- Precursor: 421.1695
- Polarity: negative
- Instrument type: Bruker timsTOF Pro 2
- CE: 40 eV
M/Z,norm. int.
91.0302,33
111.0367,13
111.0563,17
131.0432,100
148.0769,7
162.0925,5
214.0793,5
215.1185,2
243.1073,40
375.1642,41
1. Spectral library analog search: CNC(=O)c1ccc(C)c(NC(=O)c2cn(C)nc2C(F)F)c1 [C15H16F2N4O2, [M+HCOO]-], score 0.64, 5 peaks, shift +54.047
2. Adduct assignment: [M+HCOO]-
3. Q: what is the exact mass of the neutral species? 376.1711
4. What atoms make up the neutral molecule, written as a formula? C19H22F2N4O2
5. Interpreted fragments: 375.1642 C19H21F2N4O2-; 243.1073 C10H13F2N4O-; 162.0925 C10H12NO-; 148.0769 C9H10NO-; 131.0432 C5H5F2N2-; 111.0563 C5H7N2O-; 111.0367 C5H4FN2-; 91.0302 C5H3N2-
6. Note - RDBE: 10
7. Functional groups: amide, benzene ring, pyrrolidine, pyrazole
8. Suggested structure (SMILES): n1(C)cc(C(=O)NC2CCN(C(=O)CCc3ccccc3)C2)c(C(F)F)n1
